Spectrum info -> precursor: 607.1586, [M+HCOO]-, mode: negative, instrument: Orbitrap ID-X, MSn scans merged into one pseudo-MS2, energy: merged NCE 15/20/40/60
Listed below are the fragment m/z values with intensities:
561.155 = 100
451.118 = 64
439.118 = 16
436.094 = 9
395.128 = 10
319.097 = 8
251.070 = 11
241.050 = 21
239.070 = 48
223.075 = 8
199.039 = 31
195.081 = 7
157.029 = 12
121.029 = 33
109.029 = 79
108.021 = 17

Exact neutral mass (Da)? 562.1628. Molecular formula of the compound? C34H26O8. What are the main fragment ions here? 561.155 C34H25O8-, 451.118 C28H19O6-, 239.070 C15H11O3-, 121.029 C7H5O2-, 109.029 C6H5O2-. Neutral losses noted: CH2O2 (formic acid from the adduct) to 561.155. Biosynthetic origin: Shikimates and Phenylpropanoids; Isoflavonoids; 2-arylbenzofurans. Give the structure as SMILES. CC1=CC2c3c(O)cc(-c4cc5ccc(O)cc5o4)cc3OC3(c4ccc(O)cc4O)Oc4cc(O)ccc4C(C1)C23. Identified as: Albanol A. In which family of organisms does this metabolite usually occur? Moraceae.
